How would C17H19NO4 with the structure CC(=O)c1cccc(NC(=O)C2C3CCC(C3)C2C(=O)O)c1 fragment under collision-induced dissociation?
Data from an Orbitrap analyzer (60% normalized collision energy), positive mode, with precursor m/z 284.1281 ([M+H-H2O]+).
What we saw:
**LARGE** 148.076 [C9H10NO+] / 190.087 [C11H12NO2+] / 43.018 [C2H3O+]
**MEDIUM** 106.065 [C7H8N+] / 94.065 [C6H8N+] / 55.018 [C3H3O+] / 91.054 [C7H7+] / 67.054 [C5H7+]
